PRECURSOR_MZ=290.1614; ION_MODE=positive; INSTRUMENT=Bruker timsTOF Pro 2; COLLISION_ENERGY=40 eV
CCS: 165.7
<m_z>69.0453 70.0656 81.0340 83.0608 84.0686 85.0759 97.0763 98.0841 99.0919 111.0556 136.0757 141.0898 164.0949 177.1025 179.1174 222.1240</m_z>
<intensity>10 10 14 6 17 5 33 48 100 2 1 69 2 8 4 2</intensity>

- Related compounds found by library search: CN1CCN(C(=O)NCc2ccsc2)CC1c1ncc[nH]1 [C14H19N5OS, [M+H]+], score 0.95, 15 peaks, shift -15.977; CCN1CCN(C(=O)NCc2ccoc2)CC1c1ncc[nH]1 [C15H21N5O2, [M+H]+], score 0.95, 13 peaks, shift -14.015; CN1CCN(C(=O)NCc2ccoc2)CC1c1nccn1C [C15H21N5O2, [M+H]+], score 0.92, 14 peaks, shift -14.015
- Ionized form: [M+H]+
- Molecular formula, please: C14H19N5O2
- Please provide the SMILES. CN1CCN(C(=O)NCc2ccoc2)CC1c1ncc[nH]1
